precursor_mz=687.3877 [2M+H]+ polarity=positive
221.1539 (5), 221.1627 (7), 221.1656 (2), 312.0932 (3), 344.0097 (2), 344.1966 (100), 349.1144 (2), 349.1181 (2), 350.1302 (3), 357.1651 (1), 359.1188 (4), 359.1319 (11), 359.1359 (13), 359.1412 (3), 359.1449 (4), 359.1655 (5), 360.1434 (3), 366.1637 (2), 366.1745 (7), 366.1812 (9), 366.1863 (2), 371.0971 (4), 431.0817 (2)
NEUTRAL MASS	343.1896
FORMULA	C19H25N3O3
SMILES	CC(NC(=O)CNC(=O)NCc1ccco1)C(C)(C)c1ccccc1
INSTRUMENT	Bruker timsTOF Pro 2
COLLISION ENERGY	20 eV
CCS	258.3
